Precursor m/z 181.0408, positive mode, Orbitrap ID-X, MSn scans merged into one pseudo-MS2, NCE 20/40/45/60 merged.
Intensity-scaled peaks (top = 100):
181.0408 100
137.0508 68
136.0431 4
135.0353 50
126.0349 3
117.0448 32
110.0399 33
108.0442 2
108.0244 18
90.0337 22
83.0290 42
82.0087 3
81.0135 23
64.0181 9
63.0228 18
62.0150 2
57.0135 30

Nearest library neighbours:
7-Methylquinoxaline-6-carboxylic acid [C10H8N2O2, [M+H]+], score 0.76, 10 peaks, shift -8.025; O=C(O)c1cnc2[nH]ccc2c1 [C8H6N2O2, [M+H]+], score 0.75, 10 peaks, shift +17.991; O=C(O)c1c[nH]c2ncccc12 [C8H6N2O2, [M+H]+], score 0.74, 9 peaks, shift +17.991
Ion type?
[M+H]+
What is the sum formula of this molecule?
C8H5FN2O2
Major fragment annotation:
137.0508 C7H6FN2+, 136.0431 C7H5FN2+, 135.0353 C7H4FN2+, 117.0448 C7H5N2+
Substructures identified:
carboxylic acid; benzene ring; imidazole; aryl fluoride
Output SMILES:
O=C(O)c1cc2nc[nH]c2cc1F
